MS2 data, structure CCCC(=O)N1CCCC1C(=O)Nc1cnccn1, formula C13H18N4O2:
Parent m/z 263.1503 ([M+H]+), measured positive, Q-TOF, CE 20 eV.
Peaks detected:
#m/z (Th)	rel. int.	label
140.108	100	C8H14NO+
70.066	65	C4H8N+
168.102	22	C9H14NO2+
193.109	7	C9H13N4O+
